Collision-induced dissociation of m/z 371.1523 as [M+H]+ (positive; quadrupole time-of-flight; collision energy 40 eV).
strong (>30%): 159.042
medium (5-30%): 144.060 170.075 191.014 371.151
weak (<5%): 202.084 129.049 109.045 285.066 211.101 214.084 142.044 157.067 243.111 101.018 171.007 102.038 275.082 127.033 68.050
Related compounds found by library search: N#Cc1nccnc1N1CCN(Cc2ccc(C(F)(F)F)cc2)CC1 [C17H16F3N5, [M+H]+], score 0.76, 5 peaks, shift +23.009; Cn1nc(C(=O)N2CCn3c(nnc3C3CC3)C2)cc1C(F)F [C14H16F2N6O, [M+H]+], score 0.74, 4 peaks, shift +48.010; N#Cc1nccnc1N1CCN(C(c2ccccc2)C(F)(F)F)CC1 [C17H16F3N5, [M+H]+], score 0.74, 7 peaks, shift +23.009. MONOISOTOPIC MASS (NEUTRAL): 370.1439. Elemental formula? C17H21F3N4S. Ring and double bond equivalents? 8. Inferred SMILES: CC(C)c1nsc(N2CCN(Cc3ccc(C(F)(F)F)cc3)CC2)n1.
